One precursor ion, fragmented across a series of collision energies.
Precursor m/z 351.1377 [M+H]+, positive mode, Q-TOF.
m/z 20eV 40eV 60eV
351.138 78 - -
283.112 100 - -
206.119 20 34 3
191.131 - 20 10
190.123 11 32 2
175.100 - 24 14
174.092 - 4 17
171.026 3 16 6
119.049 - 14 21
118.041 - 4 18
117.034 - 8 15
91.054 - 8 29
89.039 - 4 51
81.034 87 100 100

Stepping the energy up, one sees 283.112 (C13H19N2O3S+) lose its lead to 81.034 (C5H5O+).
Write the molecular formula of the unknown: C17H22N2O4S
Report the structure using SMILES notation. CCN(CC)C(=O)c1cc(S(=O)(=O)NCc2ccco2)ccc1C
